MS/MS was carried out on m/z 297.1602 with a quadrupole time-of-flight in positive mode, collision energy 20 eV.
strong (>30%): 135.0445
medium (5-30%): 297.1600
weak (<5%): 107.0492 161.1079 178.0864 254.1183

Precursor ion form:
[M+H]+
What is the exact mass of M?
296.1525
Composition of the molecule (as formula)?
C18H20N2O2
Precursor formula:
C18H21N2O2+
Elucidated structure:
Cc1cc(O)cc(C(=O)N2CCN(c3ccccc3)CC2)c1
